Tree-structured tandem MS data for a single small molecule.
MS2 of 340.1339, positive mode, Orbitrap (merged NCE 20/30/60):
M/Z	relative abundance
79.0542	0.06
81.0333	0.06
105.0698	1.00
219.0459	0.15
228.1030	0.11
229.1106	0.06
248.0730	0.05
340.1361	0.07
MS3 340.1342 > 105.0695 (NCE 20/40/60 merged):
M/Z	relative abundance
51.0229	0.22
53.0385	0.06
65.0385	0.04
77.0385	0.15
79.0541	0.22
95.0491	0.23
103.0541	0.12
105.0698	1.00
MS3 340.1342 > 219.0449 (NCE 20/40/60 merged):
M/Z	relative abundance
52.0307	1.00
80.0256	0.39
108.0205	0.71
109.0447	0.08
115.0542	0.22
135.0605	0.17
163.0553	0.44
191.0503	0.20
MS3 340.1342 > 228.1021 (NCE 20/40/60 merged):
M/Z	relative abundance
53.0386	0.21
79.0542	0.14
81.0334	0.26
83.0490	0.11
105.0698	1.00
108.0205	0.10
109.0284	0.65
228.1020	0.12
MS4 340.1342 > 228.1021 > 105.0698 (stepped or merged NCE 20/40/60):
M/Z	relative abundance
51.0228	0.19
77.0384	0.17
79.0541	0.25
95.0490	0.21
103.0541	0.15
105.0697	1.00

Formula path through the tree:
C20H19FNO3+ -(C12H10FNO3)-> C8H9+
C20H19FNO3+ -(C8H11N)-> C12H8FO3+
C20H19FNO3+ -(C6H5FO)-> C14H14NO2+ -(C6H5NO2)-> C8H9+
Which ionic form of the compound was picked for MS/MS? [M+H]+. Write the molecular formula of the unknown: C20H18FNO3. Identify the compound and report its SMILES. C(Oc1ccc(F)cc1)c1ccc(C(=O)NCc2ccc(C)cc2)o1. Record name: 5-[(4-fluorophenoxy)methyl]-N-(4-methylbenzyl)-2-furamide.
